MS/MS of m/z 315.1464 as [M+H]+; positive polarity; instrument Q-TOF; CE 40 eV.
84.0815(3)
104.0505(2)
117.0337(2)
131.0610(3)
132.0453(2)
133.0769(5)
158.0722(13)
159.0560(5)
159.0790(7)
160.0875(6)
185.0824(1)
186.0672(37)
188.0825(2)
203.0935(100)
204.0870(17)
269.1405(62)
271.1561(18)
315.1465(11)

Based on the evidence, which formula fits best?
C16H18N4O3
Write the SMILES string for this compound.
Cc1cc(-n2cncn2)ccc1C(=O)NC1(C(=O)O)CCCC1
